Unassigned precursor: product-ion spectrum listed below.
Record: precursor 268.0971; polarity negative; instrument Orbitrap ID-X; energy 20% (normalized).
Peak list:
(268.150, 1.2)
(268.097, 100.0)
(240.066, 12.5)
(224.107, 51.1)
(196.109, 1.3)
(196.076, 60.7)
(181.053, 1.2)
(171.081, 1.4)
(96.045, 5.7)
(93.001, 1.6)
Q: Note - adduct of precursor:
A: [M-H]-
Q: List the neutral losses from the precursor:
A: C2H4 (ethylene) to 240.066; CO2 (carbon dioxide) to 224.107
Q: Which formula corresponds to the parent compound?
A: C16H15NO3
Q: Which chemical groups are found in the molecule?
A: carboxylic acid, amide, benzene ring
Q: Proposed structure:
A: c1(C(=O)NC2(C(=O)O)CCC2)ccc2ccccc2c1
